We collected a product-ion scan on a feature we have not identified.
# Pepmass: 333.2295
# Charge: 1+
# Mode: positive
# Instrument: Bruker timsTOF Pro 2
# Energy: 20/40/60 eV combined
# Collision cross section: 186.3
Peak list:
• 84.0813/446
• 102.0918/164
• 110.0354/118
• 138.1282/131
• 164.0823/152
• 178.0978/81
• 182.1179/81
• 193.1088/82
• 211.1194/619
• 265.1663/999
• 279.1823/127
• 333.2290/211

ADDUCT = [M+H]+
NEUTRAL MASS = 332.2212
PRECURSOR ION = C18H29N4O2+
FRAGMENTS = 265.1663 C13H21N4O2+, 211.1194 C9H15N4O2+, 84.0813 C5H10N+
FORMULA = C18H28N4O2
GROUPS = urea, piperidine, pyrazole
SMILES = C1CC1C(C)n1cc(NC(=O)N2CCCC(OCC3CC3)C2)cn1
